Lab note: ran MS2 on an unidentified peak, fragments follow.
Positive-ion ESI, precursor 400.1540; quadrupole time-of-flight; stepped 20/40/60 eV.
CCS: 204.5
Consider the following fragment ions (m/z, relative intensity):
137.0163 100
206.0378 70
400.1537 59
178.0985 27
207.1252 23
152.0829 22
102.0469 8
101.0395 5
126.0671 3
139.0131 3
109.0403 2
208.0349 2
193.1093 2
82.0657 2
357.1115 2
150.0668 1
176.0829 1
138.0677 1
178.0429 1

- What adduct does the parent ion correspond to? [M+H]+
- Which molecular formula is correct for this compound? C20H22ClN5O2
- Molecular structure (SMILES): Cc1nc(CN2CCN(c3nccc(OC)n3)CC2)oc1-c1ccc(Cl)cc1
- Can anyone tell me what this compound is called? 2-(4-{[5-(4-chlorophenyl)-4-methyl-1,3-oxazol-2-yl]methyl}piperazin-1-yl)-4-methoxypyrimidine
